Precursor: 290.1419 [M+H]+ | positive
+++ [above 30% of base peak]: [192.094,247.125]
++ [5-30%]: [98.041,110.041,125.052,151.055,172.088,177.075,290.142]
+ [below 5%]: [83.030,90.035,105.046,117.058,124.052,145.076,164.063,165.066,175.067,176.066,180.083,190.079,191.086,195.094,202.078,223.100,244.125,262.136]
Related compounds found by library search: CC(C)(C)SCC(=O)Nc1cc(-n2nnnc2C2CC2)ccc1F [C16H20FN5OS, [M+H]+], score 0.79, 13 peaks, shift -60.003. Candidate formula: C14H16FN5O. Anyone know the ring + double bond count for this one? 9. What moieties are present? amide, benzene ring, aryl fluoride. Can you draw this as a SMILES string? CC(C)C(=O)Nc1cc(-n2nnnc2C2CC2)ccc1F. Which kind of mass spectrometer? Bruker timsTOF Pro 2. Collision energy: stepped 20/40/60 eV. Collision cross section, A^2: 169.8.
